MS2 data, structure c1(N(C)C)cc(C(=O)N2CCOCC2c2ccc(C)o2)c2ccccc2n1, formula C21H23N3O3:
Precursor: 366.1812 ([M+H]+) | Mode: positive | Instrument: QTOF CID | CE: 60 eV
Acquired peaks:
strong (>30%): 130.065 143.073 157.085 171.092 172.099 186.115 199.120
medium (5-30%): 115.054 128.051 129.058 142.065 144.080 154.065 155.071 156.081 170.084 184.099 185.107 198.103 214.135
CCS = 188.7
